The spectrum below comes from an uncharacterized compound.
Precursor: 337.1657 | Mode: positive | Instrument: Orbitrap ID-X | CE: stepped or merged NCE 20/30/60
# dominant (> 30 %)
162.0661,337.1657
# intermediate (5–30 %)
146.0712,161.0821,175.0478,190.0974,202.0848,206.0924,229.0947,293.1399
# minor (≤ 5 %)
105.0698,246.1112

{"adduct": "[M+H]+", "neutral_mass": "336.1586", "formula": "C19H20N4O2", "smiles": "N1(c2cc(-c3noc(CCc4ccccc4)n3)ccn2)CCOCC1", "name": "4-{4-[5-(2-PHENYLETHYL)-1,2,4-OXADIAZOL-3-YL]PYRIDIN-2-YL}MORPHOLINE"}
